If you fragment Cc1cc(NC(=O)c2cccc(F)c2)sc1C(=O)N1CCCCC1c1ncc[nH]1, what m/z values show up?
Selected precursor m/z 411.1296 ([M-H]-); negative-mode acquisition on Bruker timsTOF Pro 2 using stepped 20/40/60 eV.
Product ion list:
mass/charge	95.030	111.015	138.002	150.103	234.040	343.092	411.130
Abundance	0.04	0.12	0.03	0.05	1.00	0.14	0.94
assignment	C6H4F-	-	C6H4NOS-	C8H12N3-	C12H9FNOS-	C18H16FN2O2S-	C21H20FN4O2S-
CCS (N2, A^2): 201.8
